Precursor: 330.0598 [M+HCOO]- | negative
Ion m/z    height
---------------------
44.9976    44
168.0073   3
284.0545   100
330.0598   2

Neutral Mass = 285.0629
Formula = C10H12ClN5O3
Name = Cladribine
Smiles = Nc1nc(Cl)nc2c1ncn2C1CC(O)C(CO)O1
Instrument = Orbitrap ID-X
Collision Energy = NCE 15%
